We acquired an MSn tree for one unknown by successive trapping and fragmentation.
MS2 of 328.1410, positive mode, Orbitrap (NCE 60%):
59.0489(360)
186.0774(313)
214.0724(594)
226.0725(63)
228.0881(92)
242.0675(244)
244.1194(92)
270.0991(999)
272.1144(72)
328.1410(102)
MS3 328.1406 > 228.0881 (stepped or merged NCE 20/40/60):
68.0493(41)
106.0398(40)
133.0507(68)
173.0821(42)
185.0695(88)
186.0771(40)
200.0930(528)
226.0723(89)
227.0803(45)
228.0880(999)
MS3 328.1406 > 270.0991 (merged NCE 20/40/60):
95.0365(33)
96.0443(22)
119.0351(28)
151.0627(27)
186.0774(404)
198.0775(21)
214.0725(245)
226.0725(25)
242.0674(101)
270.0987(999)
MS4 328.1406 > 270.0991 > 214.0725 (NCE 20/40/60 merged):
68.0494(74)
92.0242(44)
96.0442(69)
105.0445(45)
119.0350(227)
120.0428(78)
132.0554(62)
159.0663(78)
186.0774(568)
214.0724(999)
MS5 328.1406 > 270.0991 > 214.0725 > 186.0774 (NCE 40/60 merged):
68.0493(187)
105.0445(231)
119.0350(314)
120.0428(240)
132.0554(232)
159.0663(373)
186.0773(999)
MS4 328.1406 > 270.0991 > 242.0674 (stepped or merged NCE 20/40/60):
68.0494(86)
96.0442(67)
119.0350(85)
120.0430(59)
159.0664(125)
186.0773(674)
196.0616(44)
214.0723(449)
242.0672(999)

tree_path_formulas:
C16H18N5O3+ -(C5H8O2)-> C11H10N5O+
C16H18N5O3+ -(C3H6O)-> C13H12N5O2+ -(C3H4O)-> C10H8N5O+ -(CO)-> C9H8N5+
C16H18N5O3+ -(C3H6O)-> C13H12N5O2+ -(C2H4)-> C11H8N5O2+
Adduct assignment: [M+H]+. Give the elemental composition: C16H17N5O3. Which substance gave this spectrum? N-(2,3-dihydro-1,4-benzodioxin-6-yl)-9-(2-methoxyethyl)-9H-purin-6-amine. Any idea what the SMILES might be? COCCn1cnc2c(Nc3ccc4c(c3)OCCO4)ncnc21.
